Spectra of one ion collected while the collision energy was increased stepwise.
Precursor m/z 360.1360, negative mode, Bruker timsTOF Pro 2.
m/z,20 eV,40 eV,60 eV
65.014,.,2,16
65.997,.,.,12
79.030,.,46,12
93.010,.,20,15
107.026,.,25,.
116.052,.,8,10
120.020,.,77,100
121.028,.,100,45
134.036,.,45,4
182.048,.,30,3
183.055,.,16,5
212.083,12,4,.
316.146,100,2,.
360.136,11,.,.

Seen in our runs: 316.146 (C20H18N3O-) tops the low-energy scan, 120.020 (C5H2N3O-) tops the high-energy scan.
{"adduct": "[M-H]-", "formula": "C21H19N3O3", "smiles": "c1(C(=O)O)cnc(C(=O)N(CCc2ccccc2)Cc2ccccc2)cn1"}
